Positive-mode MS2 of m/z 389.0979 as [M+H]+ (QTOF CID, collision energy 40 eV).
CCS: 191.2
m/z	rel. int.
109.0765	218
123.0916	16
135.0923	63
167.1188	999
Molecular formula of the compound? C18H21BrN4O
Candidate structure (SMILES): COCCn1nc(C)c(CNc2ccnc3cc(Br)ccc23)c1C
